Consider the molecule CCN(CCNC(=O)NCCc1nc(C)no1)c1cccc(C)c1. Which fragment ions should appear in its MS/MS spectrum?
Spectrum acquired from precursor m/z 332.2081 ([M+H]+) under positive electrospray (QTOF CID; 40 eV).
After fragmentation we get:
87.055,100  99.055,12  111.055,63  120.081,26  132.081,10  134.096,16
135.104,16  147.105,9  160.112,7  162.128,23  176.095,5  177.102,26
205.134,20
